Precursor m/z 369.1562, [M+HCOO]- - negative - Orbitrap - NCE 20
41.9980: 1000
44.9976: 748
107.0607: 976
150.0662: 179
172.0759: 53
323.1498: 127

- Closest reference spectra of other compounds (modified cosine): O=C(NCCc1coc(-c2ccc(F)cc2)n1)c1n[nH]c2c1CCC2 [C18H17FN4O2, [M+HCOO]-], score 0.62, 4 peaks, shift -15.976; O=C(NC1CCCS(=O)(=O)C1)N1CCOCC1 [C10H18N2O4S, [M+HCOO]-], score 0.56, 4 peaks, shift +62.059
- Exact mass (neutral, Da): 324.1586
- Molecular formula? C18H20N4O2
- Which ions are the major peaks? 323.1498 C18H19N4O2-, 172.0759 C11H10NO-, 150.0662 C7H8N3O-, 107.0607 C6H7N2-, 41.9980 CNO-
- Elucidated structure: Cc1ccc(N2CC(NC(=O)Nc3cccc(C)n3)CC2=O)cc1
